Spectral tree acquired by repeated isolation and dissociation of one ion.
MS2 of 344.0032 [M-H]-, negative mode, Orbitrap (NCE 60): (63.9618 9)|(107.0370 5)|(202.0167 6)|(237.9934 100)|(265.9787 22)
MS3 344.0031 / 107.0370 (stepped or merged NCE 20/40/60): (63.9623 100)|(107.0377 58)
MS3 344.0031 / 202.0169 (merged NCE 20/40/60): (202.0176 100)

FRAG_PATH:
C13H12Cl2N3O2S-, minus C3H7ClO2S gives C10H5ClN3-
Formula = C13H13Cl2N3O2S
Smiles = CC(C)S(=O)(=O)c1ccccc1Nc1nc(Cl)ncc1Cl
